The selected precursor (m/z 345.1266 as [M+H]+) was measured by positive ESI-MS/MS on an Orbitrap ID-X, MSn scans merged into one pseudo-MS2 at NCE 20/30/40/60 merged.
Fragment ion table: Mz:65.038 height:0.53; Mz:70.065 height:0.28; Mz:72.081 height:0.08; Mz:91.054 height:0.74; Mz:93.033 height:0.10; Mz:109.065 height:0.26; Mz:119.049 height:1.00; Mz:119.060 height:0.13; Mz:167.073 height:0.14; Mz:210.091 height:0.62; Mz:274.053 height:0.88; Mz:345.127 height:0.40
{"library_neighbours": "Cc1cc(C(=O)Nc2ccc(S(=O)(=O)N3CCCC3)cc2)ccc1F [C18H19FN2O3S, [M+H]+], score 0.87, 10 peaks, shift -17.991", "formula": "C18H20N2O3S", "fragments": "274.053 C14H12NO3S+, 210.091 C14H12NO+, 119.049 C8H7O+, 91.054 C7H7+, 72.081 C4H10N+, 70.065 C4H8N+", "diagnostic_ions": "70.065 = pyrrolinium (proline/pyrrolidine immonium)", "smiles": "Cc1cccc(C(=O)Nc2ccc(S(=O)(=O)N3CCCC3)cc2)c1"}
